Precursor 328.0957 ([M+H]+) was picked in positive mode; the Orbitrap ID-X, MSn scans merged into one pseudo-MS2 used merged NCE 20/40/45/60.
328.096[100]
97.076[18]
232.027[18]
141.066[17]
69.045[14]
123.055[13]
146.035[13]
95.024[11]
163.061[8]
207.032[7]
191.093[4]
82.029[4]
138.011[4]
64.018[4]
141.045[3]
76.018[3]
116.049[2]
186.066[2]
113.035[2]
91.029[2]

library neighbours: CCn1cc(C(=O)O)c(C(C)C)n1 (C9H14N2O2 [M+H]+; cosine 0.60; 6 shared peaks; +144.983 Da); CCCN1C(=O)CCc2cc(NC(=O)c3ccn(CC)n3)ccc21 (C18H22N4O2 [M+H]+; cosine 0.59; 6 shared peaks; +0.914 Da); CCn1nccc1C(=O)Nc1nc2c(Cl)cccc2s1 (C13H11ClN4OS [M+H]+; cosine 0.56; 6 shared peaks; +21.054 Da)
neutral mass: 327.0887
candidate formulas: C16H14ClN5O (-0.8 ppm), C9H13F4N7S (-1.5 ppm), C8H16Cl2FN9 (-1.7 ppm), C11H11F2N7O3 (-2.2 ppm); 33 CHNOPSFCl formulas within 5 ppm
formula: C16H14ClN5O
groups: amide, benzene ring, pyrazole, pyrimidine, aryl chloride
smiles: CCn1ccc(C(=O)Nc2cnc(-c3cccc(Cl)c3)nc2)n1
